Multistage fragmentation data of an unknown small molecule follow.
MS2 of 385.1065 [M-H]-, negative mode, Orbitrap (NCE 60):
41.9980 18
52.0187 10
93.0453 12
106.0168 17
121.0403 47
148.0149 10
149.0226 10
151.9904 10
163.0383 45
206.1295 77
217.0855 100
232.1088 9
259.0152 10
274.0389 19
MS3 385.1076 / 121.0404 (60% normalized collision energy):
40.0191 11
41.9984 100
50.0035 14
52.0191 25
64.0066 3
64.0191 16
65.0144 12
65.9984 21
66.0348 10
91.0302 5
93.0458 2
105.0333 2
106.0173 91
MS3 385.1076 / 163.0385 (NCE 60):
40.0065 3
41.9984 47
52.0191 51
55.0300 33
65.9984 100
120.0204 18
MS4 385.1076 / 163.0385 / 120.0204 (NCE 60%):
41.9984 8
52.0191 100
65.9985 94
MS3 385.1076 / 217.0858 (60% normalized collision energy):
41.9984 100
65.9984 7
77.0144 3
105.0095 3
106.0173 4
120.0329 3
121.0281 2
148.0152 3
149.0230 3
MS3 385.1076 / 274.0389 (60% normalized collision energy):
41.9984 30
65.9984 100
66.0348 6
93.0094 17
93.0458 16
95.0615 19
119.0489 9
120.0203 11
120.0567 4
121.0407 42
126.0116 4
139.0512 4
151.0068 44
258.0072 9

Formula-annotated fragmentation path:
C19H18ClN4O3-, minus C6H9NO gives C13H9ClN3O2-
Q: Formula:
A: C19H19ClN4O3
Q: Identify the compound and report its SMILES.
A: c1(=O)c2c([nH]c(=O)n1-c1ccc(Cl)cc1)c(C(=O)NC1CCCC1)cn2C
